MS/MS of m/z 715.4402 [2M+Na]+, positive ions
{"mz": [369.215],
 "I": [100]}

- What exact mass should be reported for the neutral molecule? 346.2256
- What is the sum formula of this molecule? C20H30N2O3
- Which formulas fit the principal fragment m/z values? 369.215 C20H30N2NaO3+
- Instrument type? Bruker timsTOF Pro 2
- CE: 20 eV
- Collision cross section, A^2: 260.5
